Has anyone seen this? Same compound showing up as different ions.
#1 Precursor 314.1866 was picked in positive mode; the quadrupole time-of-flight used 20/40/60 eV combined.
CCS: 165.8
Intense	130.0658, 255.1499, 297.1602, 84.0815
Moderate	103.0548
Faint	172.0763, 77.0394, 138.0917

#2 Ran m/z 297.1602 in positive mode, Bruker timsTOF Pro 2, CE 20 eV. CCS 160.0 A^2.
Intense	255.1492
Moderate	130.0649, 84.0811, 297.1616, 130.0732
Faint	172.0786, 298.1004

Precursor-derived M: 313.1793 from 314.1866 as [M+H]+; 313.1795 from 297.1602 as [M+H-NH3]+.
{"formula": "C18H23N3O2", "fragments": "from the [M+H]+ precursor, 297.1602 C18H21N2O2+, 255.1499 C16H19N2O+, 172.0763 C11H10NO+, 130.0658 C9H8N+, 84.0815 C5H10N+", "smiles": "NC(=O)CC1CCCCN1C(=O)CCn1ccc2ccccc21"}
